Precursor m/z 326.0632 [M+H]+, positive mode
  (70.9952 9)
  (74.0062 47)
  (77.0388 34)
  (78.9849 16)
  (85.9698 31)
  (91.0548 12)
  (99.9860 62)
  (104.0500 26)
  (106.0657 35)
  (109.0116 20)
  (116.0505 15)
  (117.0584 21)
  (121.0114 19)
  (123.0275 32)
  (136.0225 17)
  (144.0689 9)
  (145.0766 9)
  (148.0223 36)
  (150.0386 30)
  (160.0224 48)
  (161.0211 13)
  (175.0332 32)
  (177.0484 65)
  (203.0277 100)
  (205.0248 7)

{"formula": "C13H15N3O3S2", "fragments": "203.0277 C10H7N2OS+, 177.0484 C9H9N2S+, 175.0332 C9H7N2S+, 160.0224 C9H6NS+, 85.9698 C2NOS+, 78.9849 CH3O2S+, 77.0388 C6H5+, 74.0062 C2H4NS+", "diagnostic_ions": "77.0388 = phenyl", "smiles": "CS(=O)(=O)CCNC(=O)Nc1cc(-c2ccccc2)ns1", "instrument": "Bruker timsTOF Pro 2", "collision_energy": "60 eV", "ccs": "173.9"}
